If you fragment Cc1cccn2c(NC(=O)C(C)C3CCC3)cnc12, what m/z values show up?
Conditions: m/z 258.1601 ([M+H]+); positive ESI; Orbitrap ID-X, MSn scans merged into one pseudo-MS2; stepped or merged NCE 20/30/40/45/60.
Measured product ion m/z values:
**intense [> 30 %]** 55.054 [C4H7+]; 65.039 [C5H5+]; 83.085 [C6H11+]; 91.054 [C7H7+]; 110.060 [C6H8NO+]; 121.076; 148.087 [C8H10N3+]; 258.160 [C15H20N3O+]
**moderate [5–30 %]** 92.049 [C6H6N+]; 93.057 [C6H7N+]; 108.068; 119.060 [C7H7N2+]; 147.079 [C8H9N3+]; 162.103 [C9H12N3+]; 174.066 [C9H8N3O+]; 190.109
